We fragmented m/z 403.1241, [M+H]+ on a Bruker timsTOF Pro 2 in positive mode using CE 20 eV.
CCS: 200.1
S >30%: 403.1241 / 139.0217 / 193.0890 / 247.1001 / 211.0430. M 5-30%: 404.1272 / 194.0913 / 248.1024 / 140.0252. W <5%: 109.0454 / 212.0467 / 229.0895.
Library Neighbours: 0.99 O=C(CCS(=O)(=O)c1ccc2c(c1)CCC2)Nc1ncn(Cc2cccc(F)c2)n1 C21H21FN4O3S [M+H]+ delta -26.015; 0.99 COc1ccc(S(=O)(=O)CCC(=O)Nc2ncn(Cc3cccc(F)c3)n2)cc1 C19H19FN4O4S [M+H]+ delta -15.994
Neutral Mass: 402.1162
Candidate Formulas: C19H19FN4O3S (+1.6 ppm), C9H22F4N6O3S2 (+9.3 ppm), C16H29Cl2O5P (+9.6 ppm); 180 CHNOPSFCl formulas within 10 ppm
Formula: C19H19FN4O3S
Smiles: Cc1ccc(S(=O)(=O)CCC(=O)Nc2ncn(Cc3cccc(F)c3)n2)cc1
